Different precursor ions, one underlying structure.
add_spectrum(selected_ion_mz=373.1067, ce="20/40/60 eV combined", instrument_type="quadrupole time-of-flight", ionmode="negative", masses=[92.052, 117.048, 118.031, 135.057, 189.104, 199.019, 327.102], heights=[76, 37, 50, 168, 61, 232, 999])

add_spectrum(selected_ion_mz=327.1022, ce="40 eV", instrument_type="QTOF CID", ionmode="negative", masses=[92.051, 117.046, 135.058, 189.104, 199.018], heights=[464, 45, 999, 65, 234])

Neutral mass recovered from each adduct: 328.1085 from 373.1067 as [M+HCOO]-, 328.1095 from 327.1022 as [M-H]-.
- What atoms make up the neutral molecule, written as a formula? C14H20N2O5S
- Assign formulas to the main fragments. from the [M-H]- precursor, 199.018 C7H7N2O3S-, 92.051 C6H6N-
- Annotated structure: N(C(=O)c1ccc(S(N)(=O)=O)cc1)C(C)(CC)CC(=O)OC
- Compound: methyl 3-methyl-3-[(4-sulfamoylphenyl)formamido]pentanoate
